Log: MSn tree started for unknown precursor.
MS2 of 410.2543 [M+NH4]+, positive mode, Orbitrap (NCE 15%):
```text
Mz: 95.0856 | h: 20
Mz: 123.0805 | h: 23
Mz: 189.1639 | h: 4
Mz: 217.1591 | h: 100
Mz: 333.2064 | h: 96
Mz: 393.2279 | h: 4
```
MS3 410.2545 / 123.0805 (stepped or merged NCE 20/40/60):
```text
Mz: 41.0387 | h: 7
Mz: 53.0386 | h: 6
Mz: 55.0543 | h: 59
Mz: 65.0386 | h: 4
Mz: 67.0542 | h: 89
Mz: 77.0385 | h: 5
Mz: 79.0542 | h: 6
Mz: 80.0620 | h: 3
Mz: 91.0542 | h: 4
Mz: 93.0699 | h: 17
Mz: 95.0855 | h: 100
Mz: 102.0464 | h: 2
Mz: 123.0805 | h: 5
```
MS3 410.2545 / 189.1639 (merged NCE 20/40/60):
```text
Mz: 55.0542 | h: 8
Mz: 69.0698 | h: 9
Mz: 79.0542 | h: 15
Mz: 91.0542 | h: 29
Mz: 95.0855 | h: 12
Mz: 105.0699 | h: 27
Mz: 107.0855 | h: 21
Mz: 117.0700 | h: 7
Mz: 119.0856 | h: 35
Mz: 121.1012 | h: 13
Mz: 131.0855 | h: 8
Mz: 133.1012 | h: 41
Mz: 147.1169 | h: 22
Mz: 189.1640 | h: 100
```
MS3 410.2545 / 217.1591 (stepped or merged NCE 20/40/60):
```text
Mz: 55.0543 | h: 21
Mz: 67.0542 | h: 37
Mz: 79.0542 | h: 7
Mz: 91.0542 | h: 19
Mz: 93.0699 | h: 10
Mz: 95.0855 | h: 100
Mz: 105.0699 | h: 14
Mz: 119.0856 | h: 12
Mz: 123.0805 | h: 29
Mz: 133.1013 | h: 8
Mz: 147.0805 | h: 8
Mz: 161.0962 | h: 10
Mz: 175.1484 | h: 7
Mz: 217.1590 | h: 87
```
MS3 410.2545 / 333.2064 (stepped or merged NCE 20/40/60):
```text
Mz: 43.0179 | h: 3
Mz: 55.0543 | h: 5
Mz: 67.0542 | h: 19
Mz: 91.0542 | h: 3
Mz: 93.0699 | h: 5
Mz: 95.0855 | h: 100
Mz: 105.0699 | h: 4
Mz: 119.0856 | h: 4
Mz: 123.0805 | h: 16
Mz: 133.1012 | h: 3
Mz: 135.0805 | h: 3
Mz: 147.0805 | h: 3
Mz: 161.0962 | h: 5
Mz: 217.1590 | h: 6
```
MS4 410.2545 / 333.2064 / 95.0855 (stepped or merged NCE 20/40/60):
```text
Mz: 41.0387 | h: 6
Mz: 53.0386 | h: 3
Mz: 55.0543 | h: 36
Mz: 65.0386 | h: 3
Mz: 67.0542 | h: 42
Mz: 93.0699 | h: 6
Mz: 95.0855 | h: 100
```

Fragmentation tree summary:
C22H36NO6+, minus C14H25NO5 gives C8H11O+
C22H36NO6+, minus C8H15NO6 gives C14H21+
C22H36NO6+, minus C7H15NO5 gives C15H21O+
C22H36NO6+, minus C2H7NO2 gives C20H29O4+, minus C13H18O4 gives C7H11+
What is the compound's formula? C22H32O6. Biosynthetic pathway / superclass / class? Terpenoids / Sesquiterpenoids / Eudesmane sesquiterpenoids. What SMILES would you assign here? CC(=O)OC1(C)C(OC(=O)C2(C)OC2C)CCC2(C)CC(=O)C(=C(C)C)CC21. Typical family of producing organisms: Asteraceae.
